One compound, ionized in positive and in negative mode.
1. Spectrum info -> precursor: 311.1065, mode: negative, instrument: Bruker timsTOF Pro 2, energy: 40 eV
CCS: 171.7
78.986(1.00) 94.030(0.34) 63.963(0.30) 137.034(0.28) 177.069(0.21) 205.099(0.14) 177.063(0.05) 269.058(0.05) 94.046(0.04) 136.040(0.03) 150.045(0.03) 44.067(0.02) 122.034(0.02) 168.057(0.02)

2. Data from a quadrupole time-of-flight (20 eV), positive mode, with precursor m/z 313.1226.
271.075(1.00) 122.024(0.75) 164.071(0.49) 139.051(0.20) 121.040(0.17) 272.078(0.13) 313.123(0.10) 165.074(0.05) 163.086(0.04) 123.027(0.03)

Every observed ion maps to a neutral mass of 312.1138 from 311.1065 as [M-H]-, 312.1153 from 313.1226 as [M+H]+.
formula	C14H20N2O4S
fragments	from the [M+H]+ precursor, 271.075 C11H15N2O4S+; 164.071 C9H10NO2+; 139.051 C6H7N2O2+; 122.024 C6H4NO2+; 121.040 C6H5N2O+
smiles	CC(C)Oc1ncccc1C(=O)NC1(C)CCS(=O)(=O)C1
